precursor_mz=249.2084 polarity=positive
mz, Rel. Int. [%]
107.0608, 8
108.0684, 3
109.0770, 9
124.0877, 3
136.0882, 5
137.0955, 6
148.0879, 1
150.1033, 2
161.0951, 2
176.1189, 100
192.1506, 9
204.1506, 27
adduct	[M+H]+
candidate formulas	C11H25FN4O (-0.5 ppm), C14H24N4 (+4.1 ppm), C13H28O4 (+9.5 ppm); 5 CHNOPSFCl formulas within 10 ppm
formula	C14H24N4
neutral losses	C2H7N (dimethylamine or ethylamine) to 204.1506
smiles	Cc1cc(N2CCCC2CCN(C)C)nc(C)n1
instrument	Bruker timsTOF Pro 2
collision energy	40 eV
ccs	159.9
